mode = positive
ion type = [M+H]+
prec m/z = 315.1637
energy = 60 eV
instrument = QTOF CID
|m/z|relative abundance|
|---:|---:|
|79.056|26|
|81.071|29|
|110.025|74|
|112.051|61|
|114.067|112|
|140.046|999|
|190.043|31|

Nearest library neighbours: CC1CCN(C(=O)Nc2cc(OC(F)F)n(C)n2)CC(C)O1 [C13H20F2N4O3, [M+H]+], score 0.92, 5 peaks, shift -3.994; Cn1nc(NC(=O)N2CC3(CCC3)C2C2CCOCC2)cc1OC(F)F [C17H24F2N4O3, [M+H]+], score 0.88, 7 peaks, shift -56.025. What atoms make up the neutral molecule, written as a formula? C14H20F2N4O2. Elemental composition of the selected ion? C14H21F2N4O2+. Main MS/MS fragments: 190.043 C6H6F2N3O2+, 140.046 C5H6N3O2+, 114.067 C4H8N3O+. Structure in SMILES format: Cn1nc(NC(=O)NCC2(C3CC3)CCC2)cc1OC(F)F.
